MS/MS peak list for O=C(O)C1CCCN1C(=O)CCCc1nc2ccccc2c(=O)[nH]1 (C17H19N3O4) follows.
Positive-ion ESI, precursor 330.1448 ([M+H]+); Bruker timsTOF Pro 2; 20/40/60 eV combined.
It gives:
BEGIN PEAKS
MZ 70.0661 INT 21 "C4H8N+"
MZ 92.0497 INT 23 "C6H6N+"
MZ 115.0545 INT 21
MZ 116.0709 INT 56 "C5H10NO2+"
MZ 120.0447 INT 39 "C7H6NO+"
MZ 144.0448 INT 30 "C9H6NO+"
MZ 144.0812 INT 30
MZ 146.0608 INT 24 "C9H8NO+"
MZ 161.0717 INT 48 "C9H9N2O+"
MZ 169.0774 INT 22 "C11H9N2+"
MZ 170.0603 INT 27 "C11H8NO+"
MZ 173.0718 INT 127 "C10H9N2O+"
MZ 187.0874 INT 999 "C11H11N2O+"
MZ 215.0823 INT 921 "C12H11N2O2+"
MZ 233.0926 INT 52
MZ 330.1461 INT 698 "C17H20N3O4+"
END PEAKS
